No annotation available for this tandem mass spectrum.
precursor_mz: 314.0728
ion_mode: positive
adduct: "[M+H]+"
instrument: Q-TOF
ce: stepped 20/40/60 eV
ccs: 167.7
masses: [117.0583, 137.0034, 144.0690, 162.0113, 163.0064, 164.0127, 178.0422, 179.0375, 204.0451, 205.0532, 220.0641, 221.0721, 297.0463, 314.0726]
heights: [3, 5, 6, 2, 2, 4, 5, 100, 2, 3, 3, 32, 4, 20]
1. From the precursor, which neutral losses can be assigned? H3N (ammonia) to 297.0463
2. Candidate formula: C13H16ClN3O2S
3. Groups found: aniline nitrogen; nitrile; sulfonamide; benzene ring; piperazine; aryl chloride
4. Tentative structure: CCS(=O)(=O)N1CCN(c2ccc(Cl)cc2C#N)CC1
5. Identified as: 5-chloro-2-[4-(ethanesulfonyl)piperazin-1-yl]benzonitrile
